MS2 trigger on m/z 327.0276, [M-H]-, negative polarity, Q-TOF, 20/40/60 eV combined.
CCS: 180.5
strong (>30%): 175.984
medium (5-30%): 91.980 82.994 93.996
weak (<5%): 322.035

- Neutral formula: C13H13FN2O3S2
- Suggested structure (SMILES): CNS(=O)(=O)c1csc(C(=O)Nc2ccc(F)c(C)c2)c1
